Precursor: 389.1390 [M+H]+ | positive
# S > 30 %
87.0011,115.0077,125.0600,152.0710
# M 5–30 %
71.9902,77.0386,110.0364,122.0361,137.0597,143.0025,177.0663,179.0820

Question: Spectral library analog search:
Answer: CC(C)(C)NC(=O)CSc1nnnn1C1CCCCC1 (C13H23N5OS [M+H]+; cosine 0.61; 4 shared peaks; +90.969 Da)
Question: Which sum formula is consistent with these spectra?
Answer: C17H20N6O3S
Question: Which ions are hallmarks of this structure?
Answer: 77.0386 = phenyl
Question: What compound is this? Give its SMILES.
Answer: COc1ccc(-c2noc(CSc3nnnn3C3CCCC3)n2)cc1OC
Question: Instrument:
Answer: Bruker timsTOF Pro 2
Question: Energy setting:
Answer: 60 eV
Question: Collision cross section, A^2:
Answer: 196.5
